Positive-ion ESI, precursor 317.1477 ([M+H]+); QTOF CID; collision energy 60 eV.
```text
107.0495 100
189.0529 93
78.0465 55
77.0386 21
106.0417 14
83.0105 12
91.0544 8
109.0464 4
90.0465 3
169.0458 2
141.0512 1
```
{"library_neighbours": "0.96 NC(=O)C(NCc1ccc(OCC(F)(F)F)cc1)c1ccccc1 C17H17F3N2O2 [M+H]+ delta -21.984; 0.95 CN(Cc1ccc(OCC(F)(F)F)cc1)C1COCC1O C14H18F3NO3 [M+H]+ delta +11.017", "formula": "C15H19F3N2O2", "fragments": "189.0529 C9H8F3O+; 107.0495 C7H7O+; 106.0417 C7H6O+; 78.0465 C6H6+; 77.0386 C6H5+", "diagnostic_ions": "107.0495 = hydroxybenzyl, 91.0544 = benzyl/tropylium, 77.0386 = phenyl", "groups": "lactam, secondary amine, benzene ring, trifluoromethyl", "smiles": "O=C1NCCCCC1NCc1ccc(OCC(F)(F)F)cc1"}
